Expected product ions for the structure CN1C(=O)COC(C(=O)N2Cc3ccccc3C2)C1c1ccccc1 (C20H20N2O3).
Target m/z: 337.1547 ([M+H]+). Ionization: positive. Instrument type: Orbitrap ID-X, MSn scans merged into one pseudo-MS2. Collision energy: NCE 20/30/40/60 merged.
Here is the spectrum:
intense (over 30%):
65.038 / 91.054 / 120.081 / 146.060
moderate (5 to 30%):
42.034 / 89.038 / 90.046 / 100.039 / 109.065 / 117.057 / 118.065 / 119.049
faint (up to 5%):
72.044 / 95.049 / 128.049 / 132.081 / 144.080 / 218.081 / 278.118
